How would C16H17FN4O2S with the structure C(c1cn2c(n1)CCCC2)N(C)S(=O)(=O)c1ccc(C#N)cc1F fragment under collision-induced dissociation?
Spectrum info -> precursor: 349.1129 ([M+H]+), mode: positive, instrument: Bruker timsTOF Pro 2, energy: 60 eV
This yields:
80.0495:3 94.0528:9[C5H6N2+] 107.0607:10[C6H7N2+] 108.0809:6 118.0653:5[C8H8N+] 120.0686:12[C7H8N2+] 135.0921:100[C8H11N2+]
Collision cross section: 182.9
